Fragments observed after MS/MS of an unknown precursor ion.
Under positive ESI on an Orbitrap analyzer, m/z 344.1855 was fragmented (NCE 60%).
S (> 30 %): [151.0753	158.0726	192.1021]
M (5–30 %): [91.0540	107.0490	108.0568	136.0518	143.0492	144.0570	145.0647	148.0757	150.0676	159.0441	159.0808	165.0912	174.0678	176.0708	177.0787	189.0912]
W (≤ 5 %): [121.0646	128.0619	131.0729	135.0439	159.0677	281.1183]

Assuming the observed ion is [M+H]+, M is 344.1855 - 1.0073 = 343.1782 Da.
Mass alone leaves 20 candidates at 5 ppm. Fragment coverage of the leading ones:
C20H25NO4 -0.4 ppm, 99%
C13H25N7O2S -2.4 ppm, 97%
C14H26N5O3P +2.6 ppm, 97%
The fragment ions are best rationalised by C20H25NO4 (delta -0.4 ppm, RDBE 9).
Proposed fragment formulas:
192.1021 C11H14NO2+, loss of C9H12O2
177.0787 C10H11NO2+, loss of C10H15O2
176.0708 C10H10NO2+, loss of C10H16O2
174.0678 C11H10O2+, loss of C9H16NO2
158.0726 C11H10O+, loss of C9H16NO3
151.0753 C9H11O2+, loss of C11H15NO2
107.0490 C7H7O+, loss of C13H19NO3; hydroxybenzyl
Substructure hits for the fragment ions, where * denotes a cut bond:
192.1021 *C1NCCc2cc(OC)c(OC)cc21
151.0753 *Cc1ccc(OC)c(OC)c1
Which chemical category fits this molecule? Organoheterocyclic compounds > Isoquinolines and derivatives > Benzylisoquinolines
Top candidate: Tetrahydropapaverine, C20H25NO4, SMILES COc1ccc(CC2NCCc3cc(OC)c(OC)cc32)cc1OC
